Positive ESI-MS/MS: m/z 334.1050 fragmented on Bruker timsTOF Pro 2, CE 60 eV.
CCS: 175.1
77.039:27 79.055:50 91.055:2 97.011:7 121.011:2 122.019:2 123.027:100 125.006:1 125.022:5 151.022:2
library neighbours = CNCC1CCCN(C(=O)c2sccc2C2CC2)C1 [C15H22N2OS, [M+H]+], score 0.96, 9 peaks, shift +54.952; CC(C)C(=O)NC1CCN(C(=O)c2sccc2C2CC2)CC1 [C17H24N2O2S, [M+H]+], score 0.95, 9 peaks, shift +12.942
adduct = [M+H]+
neutral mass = 333.0970
formula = C16H19N3OS2
precursor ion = C16H20N3OS2+
fragments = 123.027 C7H7S+; 97.011 C5H5S+
groups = amide, piperazine, thiophene, thiazole
smiles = Cc1csc(N2CCN(C(=O)c3sccc3C3CC3)CC2)n1
